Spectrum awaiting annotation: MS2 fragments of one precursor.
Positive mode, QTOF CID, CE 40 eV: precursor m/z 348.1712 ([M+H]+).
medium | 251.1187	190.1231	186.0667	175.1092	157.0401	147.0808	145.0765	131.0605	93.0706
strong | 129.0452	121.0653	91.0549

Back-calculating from [M+H]+, 348.1712 - 1.0073 yields a neutral mass of 347.1639 Da.
My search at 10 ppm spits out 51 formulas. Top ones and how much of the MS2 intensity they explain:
C21H21N3O2 +1.6 ppm, 82%
C18H22FN3O3 -1.7 ppm, 79%
C14H18FN9O +6.0 ppm, 82%
C18H25N3O2S -8.1 ppm, 79%
Tie-break: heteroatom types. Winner C21H21N3O2 (+1.6 ppm, RDBE 13); runner-up C14H18FN9O needs more element kinds.
Formulas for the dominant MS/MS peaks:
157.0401 C9H5N2O+, loss of C12H17NO
131.0605 C8H7N2+, loss of C13H15NO2
129.0452 C8H5N2+, loss of C13H17NO2
121.0653 C8H9O+, loss of C13H13N3O
91.0549 C7H7+, loss of C14H15N3O2; benzyl/tropylium
Substructures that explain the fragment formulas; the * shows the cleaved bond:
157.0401 *C(=O)c1cnc2ccccc2n1
131.0605 *c1cnc2ccccc2n1
129.0452 *c1cnc2ccccc2n1
121.0653 *Cc1ccccc1OC
These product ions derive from COc1ccccc1CC1CCCN1C(=O)c1cnc2ccccc2n1, molecular formula C21H21N3O2.
